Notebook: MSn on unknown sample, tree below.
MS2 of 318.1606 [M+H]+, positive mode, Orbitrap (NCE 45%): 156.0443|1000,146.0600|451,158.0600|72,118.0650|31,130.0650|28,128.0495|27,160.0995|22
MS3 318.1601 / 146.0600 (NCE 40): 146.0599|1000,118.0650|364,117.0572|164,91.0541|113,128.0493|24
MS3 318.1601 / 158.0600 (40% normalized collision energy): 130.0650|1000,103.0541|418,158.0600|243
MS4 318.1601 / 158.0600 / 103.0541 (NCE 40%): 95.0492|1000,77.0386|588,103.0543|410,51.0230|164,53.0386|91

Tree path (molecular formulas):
C20H20N3O+, minus C11H12N2 gives C9H8NO+
C20H20N3O+, minus C10H12N2 gives C10H8NO+, minus C2HNO gives C8H7+
FORMULA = C20H19N3O
SMILES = O=C(c1cncc2ccccc12)N1CCN(c2ccccc2)CC1
